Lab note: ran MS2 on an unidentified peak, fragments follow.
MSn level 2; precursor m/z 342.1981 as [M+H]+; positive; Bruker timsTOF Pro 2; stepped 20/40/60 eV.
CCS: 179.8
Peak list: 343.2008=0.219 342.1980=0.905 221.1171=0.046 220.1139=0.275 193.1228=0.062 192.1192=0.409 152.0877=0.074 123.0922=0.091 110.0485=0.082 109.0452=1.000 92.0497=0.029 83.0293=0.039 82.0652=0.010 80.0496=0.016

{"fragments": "220.1139 C13H15FNO+; 192.1192 C12H15FN+; 152.0877 C9H11FN+; 123.0922 C7H11N2+; 109.0452 C7H6F+", "formula": "C20H24FN3O", "smiles": "CN(Cc1ccccn1)C(=O)C1CCCN(Cc2cccc(F)c2)C1", "name": "1-[(3-fluorophenyl)methyl]-N-methyl-N-[(pyridin-2-yl)methyl]piperidine-3-carboxamide"}
